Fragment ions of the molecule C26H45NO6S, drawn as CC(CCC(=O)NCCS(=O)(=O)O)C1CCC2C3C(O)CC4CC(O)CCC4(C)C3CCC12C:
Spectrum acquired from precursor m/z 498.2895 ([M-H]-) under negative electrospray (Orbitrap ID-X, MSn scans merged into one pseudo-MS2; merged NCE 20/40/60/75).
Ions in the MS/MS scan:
MAJOR (above 30% of base peak): 498.288 / 124.007 / 106.981 / 79.957
MODERATE (5-30%): 80.965
MINOR (below 5%): 94.980 / 43.019
